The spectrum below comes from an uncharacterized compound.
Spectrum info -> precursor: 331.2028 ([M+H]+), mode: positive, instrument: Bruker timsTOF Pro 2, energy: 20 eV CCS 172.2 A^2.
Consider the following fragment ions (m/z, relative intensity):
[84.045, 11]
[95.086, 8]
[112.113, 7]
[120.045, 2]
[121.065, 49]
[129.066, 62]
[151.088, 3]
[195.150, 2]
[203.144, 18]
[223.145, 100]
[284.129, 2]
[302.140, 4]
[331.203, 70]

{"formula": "C19H26N2O3", "smiles": "COc1ccc(C2(CNC(=O)C3CCC(=O)N3)CCCCC2)cc1", "name": "(2R)-N-{[1-(4-methoxyphenyl)cyclohexyl]methyl}-5-oxopyrrolidine-2-carboxamide"}
